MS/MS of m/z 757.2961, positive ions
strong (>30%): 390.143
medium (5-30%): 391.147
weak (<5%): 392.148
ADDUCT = [2M+Na]+
FORMULA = C20H21N3O4
FRAGMENTS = 390.143 C20H21N3NaO4+
INSTRUMENT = Bruker timsTOF Pro 2
COLLISION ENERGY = 40 eV
CCS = 268.1
